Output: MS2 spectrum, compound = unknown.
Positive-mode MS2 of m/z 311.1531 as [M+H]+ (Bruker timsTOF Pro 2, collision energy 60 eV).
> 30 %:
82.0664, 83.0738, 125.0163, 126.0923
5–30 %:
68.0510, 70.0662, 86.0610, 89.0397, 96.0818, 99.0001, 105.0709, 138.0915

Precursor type [M+H]+; M(neutral) = 311.1531 - 1.0073 = 310.1458 Da.
32 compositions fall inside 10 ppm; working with C16H23ClN2O2 (+3.3 ppm; RDBE 6).
MS2 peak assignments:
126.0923 C7H12NO+, loss of C9H12ClNO
125.0163 C7H6Cl+, loss of C9H18N2O2; chlorobenzyl
105.0709 C8H9+, loss of C8H15ClN2O2
96.0818 C6H10N+, loss of C10H14ClNO2
89.0397 C7H5+, loss of C9H19ClN2O2
86.0610 C4H8NO+, loss of C12H16ClNO
83.0738 C5H9N+, loss of C11H15ClNO2
82.0664 C5H8N+, loss of C11H16ClNO2
68.0510 C4H6N+, loss of C12H18ClNO2
Likely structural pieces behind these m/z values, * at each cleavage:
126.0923 *C1CCN(C(=O)C(*)C)C1
125.0163 *c1ccc(Cl)cc1C
96.0818 *CCC(C*)CNC
89.0397 *c1ccc(*)c(C)c1
Spectrum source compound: C1(CNC)CCN(C(=O)C(C)Oc2ccc(Cl)cc2C)C1, C16H23ClN2O2.
